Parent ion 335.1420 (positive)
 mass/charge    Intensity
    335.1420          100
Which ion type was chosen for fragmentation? [M+H]+
Composition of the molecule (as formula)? C17H22N2O3S
How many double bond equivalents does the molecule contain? 8
Output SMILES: CCOc1ccc(C(C)(C)C)cc1S(=O)(=O)Nc1ccncc1
What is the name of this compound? 5-tert-Butyl-2-ethoxy-N-pyridin-4-yl-benzenesulfonamide
Instrument: Orbitrap ID-X
Energy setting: NCE 20
